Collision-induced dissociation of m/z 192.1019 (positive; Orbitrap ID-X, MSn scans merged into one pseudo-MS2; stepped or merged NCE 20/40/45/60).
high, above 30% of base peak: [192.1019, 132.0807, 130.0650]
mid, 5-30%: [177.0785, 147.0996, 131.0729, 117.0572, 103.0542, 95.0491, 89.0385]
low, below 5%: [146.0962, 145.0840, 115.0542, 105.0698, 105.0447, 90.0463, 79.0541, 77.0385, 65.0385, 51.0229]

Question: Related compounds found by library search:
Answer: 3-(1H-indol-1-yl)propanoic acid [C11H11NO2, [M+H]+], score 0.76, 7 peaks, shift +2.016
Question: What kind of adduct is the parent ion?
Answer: [M+H]+
Question: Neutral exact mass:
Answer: 191.0946
Question: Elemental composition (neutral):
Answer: C11H13NO2
Question: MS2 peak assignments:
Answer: 177.0785 C10H11NO2+, 132.0807 C9H10N+, 130.0650 C9H8N+
Question: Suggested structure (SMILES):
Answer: CN1CCc2cc(CC(=O)O)ccc21
